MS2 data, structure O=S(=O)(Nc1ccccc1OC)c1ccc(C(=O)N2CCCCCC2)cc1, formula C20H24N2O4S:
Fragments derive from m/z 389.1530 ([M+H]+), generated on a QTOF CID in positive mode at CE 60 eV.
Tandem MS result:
{"peakList": [[76.0309, 105], [80.0497, 287], [98.0969, 68], [104.0261, 1000], [108.0449, 941], [123.0684, 246], [175.1363, 111], [203.1314, 621]]}
CCS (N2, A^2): 196.0
